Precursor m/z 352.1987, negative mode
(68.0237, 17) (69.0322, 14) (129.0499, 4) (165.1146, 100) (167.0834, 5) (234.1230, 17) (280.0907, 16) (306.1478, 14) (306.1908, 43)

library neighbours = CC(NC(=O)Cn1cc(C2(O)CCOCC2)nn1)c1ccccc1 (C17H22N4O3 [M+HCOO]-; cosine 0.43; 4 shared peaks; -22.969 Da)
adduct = [M+HCOO]-
neutral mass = 307.2008
formula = C15H25N5O2
fragments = 165.1146 C8H13N4-
groups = amide, alcohol, tertiary amine, piperidine
smiles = CCN(CC(=O)N1CCCC(O)(Cn2ccnn2)C1)C1CC1
instrument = Bruker timsTOF Pro 2
collision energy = 20 eV
ccs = 182.2
